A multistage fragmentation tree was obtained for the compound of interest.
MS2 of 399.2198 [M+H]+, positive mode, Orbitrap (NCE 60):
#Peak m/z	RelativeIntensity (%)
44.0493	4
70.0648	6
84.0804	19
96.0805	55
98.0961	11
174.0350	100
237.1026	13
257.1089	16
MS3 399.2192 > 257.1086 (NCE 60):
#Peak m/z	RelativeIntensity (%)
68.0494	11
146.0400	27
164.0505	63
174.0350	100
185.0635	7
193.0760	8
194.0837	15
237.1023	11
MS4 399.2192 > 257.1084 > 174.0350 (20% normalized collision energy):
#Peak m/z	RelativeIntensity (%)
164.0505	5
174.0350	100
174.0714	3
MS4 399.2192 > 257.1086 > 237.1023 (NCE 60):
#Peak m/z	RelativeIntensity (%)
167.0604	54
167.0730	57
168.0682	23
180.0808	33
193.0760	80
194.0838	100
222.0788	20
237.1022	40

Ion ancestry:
C22H28FN4O2+ -(C7H14N2O)-> C15H14FN2O+ -(C5H9N)-> C10H5FNO+
C22H28FN4O2+ -(C7H14N2O)-> C15H14FN2O+ -(FH)-> C15H13N2O+
1. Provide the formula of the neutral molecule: C22H27FN4O2
2. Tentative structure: CN(C(=O)c1cc2cccnc2cc1F)C1CCN(CC(=O)N2CCCC2)CC1
